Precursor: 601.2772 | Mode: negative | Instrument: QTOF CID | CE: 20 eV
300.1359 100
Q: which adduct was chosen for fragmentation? [2M-H]-
Write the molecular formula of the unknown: C16H19N3O3
